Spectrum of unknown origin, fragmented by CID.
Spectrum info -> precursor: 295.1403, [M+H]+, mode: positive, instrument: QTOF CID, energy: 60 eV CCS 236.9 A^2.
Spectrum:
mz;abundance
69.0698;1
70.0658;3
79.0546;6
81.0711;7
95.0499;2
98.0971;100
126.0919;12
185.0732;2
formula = C13H18N4O4
smiles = C1CCCN(CC(=O)Nc2ccn(CC(=O)O)n2)C(=O)C1
name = 2-{3-[2-(2-oxoazepan-1-yl)acetamido]-1H-pyrazol-1-yl}acetic acid
